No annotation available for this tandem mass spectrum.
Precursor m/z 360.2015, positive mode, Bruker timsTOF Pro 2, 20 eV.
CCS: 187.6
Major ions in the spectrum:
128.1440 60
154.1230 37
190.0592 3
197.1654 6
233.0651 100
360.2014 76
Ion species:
[M+H]+
Composition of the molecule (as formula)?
C16H24F3N5O
Identify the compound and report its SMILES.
CC1(C)CCCN(C(=O)NCCNc2nccc(C(F)(F)F)n2)CC1
Which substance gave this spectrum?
4,4-dimethyl-N-(2-{[4-(trifluoromethyl)pyrimidin-2-yl]amino}ethyl)azepane-1-carboxamide
